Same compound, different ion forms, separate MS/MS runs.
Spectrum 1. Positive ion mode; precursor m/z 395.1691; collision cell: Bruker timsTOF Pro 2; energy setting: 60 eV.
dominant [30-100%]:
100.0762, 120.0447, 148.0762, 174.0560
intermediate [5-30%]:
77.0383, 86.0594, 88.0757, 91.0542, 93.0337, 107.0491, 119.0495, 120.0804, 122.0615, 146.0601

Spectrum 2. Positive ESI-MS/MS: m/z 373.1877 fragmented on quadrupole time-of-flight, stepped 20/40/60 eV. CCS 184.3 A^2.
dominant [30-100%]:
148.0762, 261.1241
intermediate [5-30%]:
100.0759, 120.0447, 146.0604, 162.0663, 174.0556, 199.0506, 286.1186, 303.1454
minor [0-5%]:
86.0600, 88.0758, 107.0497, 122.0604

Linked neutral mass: 372.1799 from 395.1691 as [M+Na]+, 372.1804 from 373.1877 as [M+H]+
Top-ranked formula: C19H24N4O4. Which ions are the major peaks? from the [M+Na]+ precursor, 174.0560 C10H8NO2+, 148.0762 C9H10NO+, 146.0601 C9H8NO+, 120.0447 C7H6NO+, 100.0762 C5H10NO+. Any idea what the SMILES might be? CCCc1nc(CN2CC(C(=O)N3CCOCC3)Oc3ccccc32)no1. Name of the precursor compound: 2-(morpholine-4-carbonyl)-4-[(5-propyl-1,2,4-oxadiazol-3-yl)methyl]-3,4-dihydro-2H-1,4-benzoxazine.
